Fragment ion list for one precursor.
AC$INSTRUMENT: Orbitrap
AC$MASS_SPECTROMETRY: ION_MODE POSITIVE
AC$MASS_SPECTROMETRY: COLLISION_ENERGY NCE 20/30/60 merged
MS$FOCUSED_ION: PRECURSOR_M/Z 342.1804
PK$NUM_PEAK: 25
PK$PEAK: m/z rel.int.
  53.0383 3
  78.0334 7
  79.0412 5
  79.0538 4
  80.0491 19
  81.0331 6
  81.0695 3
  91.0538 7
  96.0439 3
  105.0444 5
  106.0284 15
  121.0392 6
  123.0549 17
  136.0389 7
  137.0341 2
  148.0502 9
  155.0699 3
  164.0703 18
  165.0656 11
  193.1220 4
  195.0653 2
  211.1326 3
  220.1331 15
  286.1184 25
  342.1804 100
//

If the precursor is [M+H]+, then M = 342.1804 - 1.0073 = 341.1731 Da.
Searched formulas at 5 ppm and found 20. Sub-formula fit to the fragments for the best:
C14H24ClN7O +0.1 ppm, 79%
C13H24N7O2P +0.6 ppm, 83%
C12H20FN9O2 +2.1 ppm, 84%
C19H23N3O3 -2.4 ppm, 99%
C12H23N9OS -4.4 ppm, 93%
Formula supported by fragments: C19H23N3O3, -2.4 ppm, RDBE 10.
Interpretation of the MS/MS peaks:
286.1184 C15H16N3O3+, loss of butene (C4H8)
220.1331 C13H18NO2+, loss of C6H6N2O
164.0703 C9H10NO2+, loss of C10H14N2O
123.0549 C6H7N2O+, loss of C13H17NO2
80.0491 C5H6N+, loss of C14H18N2O3
Fragment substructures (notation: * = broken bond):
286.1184 *Oc1ccc(C=NNC(=O)c2cccnc2)cc1OCC
220.1331 *N=Cc1ccc(OCCCC)c(OCC)c1
164.0703 *N=Cc1ccc(O*)c(OCC)c1
123.0549 *NC(=O)c1cccnc1
ID: c1c(C=NNC(=O)c2cccnc2)ccc(OCCCC)c1OCC  FORMULA: C19H23N3O3
